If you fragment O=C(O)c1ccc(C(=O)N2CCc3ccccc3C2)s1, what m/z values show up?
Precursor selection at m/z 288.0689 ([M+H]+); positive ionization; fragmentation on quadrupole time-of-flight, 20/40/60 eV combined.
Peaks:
strong (>30%): 288.069 154.981 110.991
medium (5-30%): 142.066 115.055 82.995
weak (<5%): 160.077 117.071 91.055
